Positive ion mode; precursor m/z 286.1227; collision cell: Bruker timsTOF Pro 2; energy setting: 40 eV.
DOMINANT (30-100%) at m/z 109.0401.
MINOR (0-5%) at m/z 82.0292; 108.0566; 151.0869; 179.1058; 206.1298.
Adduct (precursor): [M+H]+. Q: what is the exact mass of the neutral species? 285.1147. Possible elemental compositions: C9H20FN3O4S (-1.5 ppm), C12H19N3O3S (+2.5 ppm), C10H21FNO5P (+4.5 ppm), C9H18ClF2N5O (-4.8 ppm); 28 CHNOPSFCl formulas within 10 ppm. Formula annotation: C12H19N3O3S. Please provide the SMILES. Cc1c(C(=O)N(C)C2CS(=O)(=O)C2)cnn1C(C)C.
